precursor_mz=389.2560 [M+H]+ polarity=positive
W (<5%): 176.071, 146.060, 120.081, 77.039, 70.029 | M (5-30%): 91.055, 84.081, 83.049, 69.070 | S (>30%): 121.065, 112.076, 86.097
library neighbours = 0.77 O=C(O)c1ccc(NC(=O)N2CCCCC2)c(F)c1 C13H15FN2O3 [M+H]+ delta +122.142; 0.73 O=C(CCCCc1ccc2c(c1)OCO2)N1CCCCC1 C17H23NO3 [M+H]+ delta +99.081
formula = C21H32N4O3
fragments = 121.065 C8H9O+; 112.076 C6H10NO+; 91.055 C7H7+; 86.097 C5H12N+; 69.070 C5H9+
rdbe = 8
smiles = COc1cc(CNC(=O)N2CCC(C)C2)ccc1CNC(=O)N1CCC(C)C1
instrument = Bruker timsTOF Pro 2
collision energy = 60 eV
ccs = 206.9
